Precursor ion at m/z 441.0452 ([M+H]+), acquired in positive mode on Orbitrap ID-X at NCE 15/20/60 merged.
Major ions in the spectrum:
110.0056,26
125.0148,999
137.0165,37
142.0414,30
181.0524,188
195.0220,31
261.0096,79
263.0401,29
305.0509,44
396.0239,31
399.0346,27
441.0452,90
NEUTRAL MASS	440.0380
PRECURSOR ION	C17H18ClN4O4S2+
FRAGMENTS	261.0096 C9H10ClN2O3S+, 195.0220 C8H7N2O2S+, 181.0524 C9H10ClN2+, 137.0165 C6H5N2S+, 125.0148 C7H6Cl+
DIAGNOSTIC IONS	125.0148 = chlorobenzyl
FORMULA	C17H17ClN4O4S2
RDBE	11
GROUPS	amide, sulfonamide, benzene ring, thiophene, aryl chloride
SMILES	Cc1nc(-c2cc(S(=O)(=O)NCC(=O)NCc3ccccc3Cl)c(C)s2)no1
NAME	N-[(2-CHLOROPHENYL)METHYL]-2-[2-METHYL-5-(5-METHYL-1,2,4-OXADIAZOL-3-YL)THIOPHENE-3-SULFONAMIDO]ACETAMIDE
